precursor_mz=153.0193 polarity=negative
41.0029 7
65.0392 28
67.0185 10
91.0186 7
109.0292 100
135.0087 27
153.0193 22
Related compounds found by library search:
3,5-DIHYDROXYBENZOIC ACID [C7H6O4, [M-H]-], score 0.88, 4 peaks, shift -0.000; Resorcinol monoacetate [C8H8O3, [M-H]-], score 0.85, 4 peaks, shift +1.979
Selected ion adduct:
[M-H]-
Mass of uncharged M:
154.0266
Determine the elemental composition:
C7H6O4
What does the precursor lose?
H2O (water) to 135.0087, CO2 (carbon dioxide) to 109.0292
Assign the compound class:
Benzenoids > Benzene and substituted derivatives > Benzoic acids and derivatives
Which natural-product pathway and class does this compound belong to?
Shikimates and Phenylpropanoids; Phenolic acids (C6-C1)
Please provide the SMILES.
O=C(O)c1c(O)cccc1O
Identified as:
2,6-DIHYDROXYBENZOIC ACID
What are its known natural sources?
Olea europaea
Instrument:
Orbitrap ID-X
Which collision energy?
30% (normalized)
